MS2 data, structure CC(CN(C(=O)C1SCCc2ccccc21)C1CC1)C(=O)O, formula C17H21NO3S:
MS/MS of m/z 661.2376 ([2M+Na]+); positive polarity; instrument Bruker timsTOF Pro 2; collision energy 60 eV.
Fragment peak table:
strong (>30%): 148.074 [C7H11NNaO+] 217.029 [C10H10NaO2S+] 342.114 [C17H21NNaO3S+]
medium (5-30%): 149.042 [C9H9S+] 166.083 [C7H13NNaO2+]
weak (<5%): 144.103 [C7H14NO2+]
Collision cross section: 236.6
